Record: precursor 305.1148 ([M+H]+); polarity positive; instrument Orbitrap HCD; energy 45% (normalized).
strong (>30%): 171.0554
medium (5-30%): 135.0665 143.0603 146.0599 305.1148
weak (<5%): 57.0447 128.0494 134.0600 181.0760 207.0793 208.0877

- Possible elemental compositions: C12H23ClF2O2S (0.0 ppm), C13H21O6P (-0.2 ppm), C16H12N6O (+0.9 ppm), C10H19F3N2O3S (+2.2 ppm), C15H16F4O2 (-3.7 ppm); 27 CHNOPSFCl formulas within 5 ppm
- Formula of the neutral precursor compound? C16H12N6O
- What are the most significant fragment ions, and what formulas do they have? 171.0554 C10H7N2O+; 143.0603 C9H7N2+; 135.0665 C6H7N4+
- SMILES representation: Cc1nnc2ccc(C(=O)Nc3cccc4ncccc34)nn12
